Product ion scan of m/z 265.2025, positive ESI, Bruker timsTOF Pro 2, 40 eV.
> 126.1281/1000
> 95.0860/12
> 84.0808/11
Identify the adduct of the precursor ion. [M+H]+
Possible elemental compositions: C14H24N4O (+0.8 ppm), C11H25FN4O2 (-3.5 ppm), C12H29N2O2P (-5.5 ppm); 6 CHNOPSFCl formulas within 10 ppm
So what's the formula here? C14H24N4O
Q: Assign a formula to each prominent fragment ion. 126.1281 C8H16N+
Rings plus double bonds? 5
Compound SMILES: C1CCCCN(CC(=O)Nc2cc(C)nn2C)CC1
